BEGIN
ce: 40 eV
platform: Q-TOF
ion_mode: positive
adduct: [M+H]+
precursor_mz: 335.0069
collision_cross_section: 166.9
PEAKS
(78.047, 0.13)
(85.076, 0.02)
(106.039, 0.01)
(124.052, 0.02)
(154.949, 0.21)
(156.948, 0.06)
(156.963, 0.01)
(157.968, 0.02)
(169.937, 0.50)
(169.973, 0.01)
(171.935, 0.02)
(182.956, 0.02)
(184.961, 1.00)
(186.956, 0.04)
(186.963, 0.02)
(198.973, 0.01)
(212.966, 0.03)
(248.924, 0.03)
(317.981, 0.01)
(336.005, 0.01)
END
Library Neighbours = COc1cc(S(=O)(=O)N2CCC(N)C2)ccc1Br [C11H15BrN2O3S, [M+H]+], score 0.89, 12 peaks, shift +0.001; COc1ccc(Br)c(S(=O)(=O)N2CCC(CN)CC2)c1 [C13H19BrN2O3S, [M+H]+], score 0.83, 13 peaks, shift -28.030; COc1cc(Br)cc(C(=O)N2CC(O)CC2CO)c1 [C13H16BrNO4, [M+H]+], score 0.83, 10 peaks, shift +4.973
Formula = C11H15BrN2O3S
Precursor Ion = C11H16BrN2O3S+
Rdbe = 5
Groups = methoxy; primary amine; sulfonamide; benzene ring; pyrrolidine; aryl bromide
Name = 1-(2-bromo-5-methoxybenzenesulfonyl)pyrrolidin-3-amine
Smiles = COc1ccc(Br)c(S(=O)(=O)N2CCC(N)C2)c1
